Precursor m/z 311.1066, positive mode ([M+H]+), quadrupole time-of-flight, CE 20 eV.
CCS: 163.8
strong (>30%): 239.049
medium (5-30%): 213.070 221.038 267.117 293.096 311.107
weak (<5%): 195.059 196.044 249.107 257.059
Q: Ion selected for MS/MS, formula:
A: C14H19N2O4S+
Q: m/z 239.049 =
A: C10H11N2O3S+
Q: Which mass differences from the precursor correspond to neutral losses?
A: H2O (water) to 293.096; CO2 (carbon dioxide) to 267.117
Q: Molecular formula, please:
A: C14H18N2O4S
Q: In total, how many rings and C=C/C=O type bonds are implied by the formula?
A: 7
Q: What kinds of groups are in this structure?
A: carboxylic acid, carbamate, piperidine, thiazole
Q: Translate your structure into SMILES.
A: O=C(O)c1csc(C2CCN(C(=O)OCC3CC3)CC2)n1
